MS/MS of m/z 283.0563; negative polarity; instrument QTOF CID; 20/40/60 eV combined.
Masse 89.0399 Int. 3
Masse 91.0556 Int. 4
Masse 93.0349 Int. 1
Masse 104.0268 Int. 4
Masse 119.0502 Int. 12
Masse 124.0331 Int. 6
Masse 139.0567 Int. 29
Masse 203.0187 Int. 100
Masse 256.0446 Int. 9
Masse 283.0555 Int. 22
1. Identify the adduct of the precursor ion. [M-H]-
2. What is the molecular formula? C12H13FN2O3S
3. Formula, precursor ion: C12H12FN2O3S-
4. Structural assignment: c1(OC)ccc(S(=O)(=O)NC2(C#N)CC2)c(C)c1F
5. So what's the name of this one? N-(1-cyanocyclopropyl)-3-fluoro-4-methoxy-2-methylbenzene-1-sulfonamide
